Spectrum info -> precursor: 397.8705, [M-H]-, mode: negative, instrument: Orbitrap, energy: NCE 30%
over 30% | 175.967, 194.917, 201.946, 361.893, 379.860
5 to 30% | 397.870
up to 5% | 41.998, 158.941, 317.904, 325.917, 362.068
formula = C13H6Cl5NO3
fragments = 379.860 C13H3Cl5NO2-, 361.893 C13H4Cl4NO3-, 325.917 C13H3Cl3NO3-, 201.946 C7H2Cl2NO2-, 194.917 C6H2Cl3O-, 175.967 C6H4Cl2NO-
class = Benzenoids > Benzene and substituted derivatives > Anilides
groups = amide; phenol; benzene ring; aryl chloride
smiles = c1(NC(=O)c2c(O)c(Cl)cc(Cl)c2Cl)cc(Cl)cc(Cl)c1O
name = Oxyclozanide
